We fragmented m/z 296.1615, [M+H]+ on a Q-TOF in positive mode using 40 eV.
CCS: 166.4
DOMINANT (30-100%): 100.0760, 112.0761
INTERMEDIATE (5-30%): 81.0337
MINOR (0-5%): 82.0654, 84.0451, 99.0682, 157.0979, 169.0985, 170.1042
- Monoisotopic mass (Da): 295.1532
- What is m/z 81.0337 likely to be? C5H5O+
- Informative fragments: 100.0760 = methylene-morpholinium
- From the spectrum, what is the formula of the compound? C14H21N3O4
- SMILES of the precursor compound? CC1OCCN(CC(=O)N(C)Cc2ccco2)C1C(N)=O
